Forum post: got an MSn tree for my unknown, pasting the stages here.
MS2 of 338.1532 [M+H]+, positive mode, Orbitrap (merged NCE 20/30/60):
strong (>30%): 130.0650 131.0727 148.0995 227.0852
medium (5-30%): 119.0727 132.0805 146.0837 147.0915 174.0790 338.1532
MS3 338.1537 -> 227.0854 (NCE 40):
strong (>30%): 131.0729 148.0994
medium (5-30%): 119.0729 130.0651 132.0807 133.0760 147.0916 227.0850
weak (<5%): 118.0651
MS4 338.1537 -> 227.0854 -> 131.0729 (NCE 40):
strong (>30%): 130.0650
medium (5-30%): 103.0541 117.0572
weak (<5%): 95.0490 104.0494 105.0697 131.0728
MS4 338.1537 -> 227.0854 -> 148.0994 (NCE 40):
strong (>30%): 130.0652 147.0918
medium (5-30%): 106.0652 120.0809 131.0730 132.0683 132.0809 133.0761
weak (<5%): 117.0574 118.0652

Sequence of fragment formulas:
C16H24N3O3S+ -(C6H9NO)-> C10H15N2O2S+ -(CH6NO2S)-> C9H9N+
C16H24N3O3S+ -(C6H9NO)-> C10H15N2O2S+ -(CH3O2S)-> C9H12N2+
Formula	C16H23N3O3S
Smiles	CS(=O)(=O)Nc1cccc2c1CCN(C(=O)NCC1CCC1)C2
